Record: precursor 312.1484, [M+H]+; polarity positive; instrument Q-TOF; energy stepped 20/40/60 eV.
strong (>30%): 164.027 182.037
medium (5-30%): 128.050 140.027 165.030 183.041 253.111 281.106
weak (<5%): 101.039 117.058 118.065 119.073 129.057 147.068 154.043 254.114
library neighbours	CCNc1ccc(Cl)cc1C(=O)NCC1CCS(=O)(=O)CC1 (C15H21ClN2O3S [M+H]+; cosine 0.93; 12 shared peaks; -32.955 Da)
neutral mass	311.1401
formula	C15H22ClN3O2
smiles	CCNc1ccc(Cl)cc1C(=O)NC(C(=O)NC)C(C)C
